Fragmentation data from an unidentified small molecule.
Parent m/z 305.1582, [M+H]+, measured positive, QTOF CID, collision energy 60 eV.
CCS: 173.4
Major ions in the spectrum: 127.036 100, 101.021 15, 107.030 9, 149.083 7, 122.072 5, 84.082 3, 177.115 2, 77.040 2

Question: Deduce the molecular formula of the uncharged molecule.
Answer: C16H18F2N4
Question: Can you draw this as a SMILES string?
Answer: Fc1ccc(CNc2cc(N3CCCCC3)ncn2)cc1F
